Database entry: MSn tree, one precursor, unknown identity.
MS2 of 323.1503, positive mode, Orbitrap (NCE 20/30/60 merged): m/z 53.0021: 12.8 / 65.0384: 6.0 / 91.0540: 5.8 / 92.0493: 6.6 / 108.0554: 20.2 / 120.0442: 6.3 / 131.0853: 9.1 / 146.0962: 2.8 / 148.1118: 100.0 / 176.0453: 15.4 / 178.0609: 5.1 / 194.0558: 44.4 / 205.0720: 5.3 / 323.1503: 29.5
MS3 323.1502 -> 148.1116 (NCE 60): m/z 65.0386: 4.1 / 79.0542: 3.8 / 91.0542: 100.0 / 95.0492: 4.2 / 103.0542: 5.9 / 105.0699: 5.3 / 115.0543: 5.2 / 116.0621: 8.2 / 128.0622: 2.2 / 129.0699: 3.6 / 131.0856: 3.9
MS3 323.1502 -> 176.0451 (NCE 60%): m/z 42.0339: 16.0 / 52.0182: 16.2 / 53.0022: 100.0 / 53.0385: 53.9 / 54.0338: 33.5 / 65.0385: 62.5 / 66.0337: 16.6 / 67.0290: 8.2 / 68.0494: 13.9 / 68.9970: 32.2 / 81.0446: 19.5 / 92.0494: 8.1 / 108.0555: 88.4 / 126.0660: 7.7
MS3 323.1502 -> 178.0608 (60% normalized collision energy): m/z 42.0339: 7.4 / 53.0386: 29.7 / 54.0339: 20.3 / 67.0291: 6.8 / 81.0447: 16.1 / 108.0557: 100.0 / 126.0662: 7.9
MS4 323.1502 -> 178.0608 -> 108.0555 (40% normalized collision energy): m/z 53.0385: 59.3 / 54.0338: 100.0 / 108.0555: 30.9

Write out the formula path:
C18H19N4O2+ -(C8H5N3O2)-> C10H14N+
C18H19N4O2+ -(C10H13N)-> C8H6N3O2+
C18H19N4O2+ -(C10H11N)-> C8H8N3O2+ -(C3H2O2)-> C5H6N3+
Which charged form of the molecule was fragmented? [M+H]+. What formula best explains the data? C18H18N4O2. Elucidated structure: Cc1cc2[nH]c(=O)c(C(=O)N3CCC(c4ccccc4)C3)cn2n1.
